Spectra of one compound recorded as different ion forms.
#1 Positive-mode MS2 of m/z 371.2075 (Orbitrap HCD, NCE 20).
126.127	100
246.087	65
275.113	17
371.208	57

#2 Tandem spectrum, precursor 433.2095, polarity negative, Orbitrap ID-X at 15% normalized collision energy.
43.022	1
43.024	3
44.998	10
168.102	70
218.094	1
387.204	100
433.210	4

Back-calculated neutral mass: 388.2108 from 371.2075 as [M+H-H2O]+; 388.2113 from 433.2095 as [M+HCOO]-.
formula	C20H28N4O4
fragments	from the [M+H-H2O]+ precursor, 275.113 C13H15N4O3+, 246.087 C12H12N3O3+, 126.127 C8H16N+
smiles	O=C(NCC1(O)CCCCCC1)Nc1ccc2nc(N3CCOCC3)oc2c1
name	1-[(1-hydroxycycloheptyl)methyl]-3-[2-(morpholin-4-yl)-1,3-benzoxazol-6-yl]urea
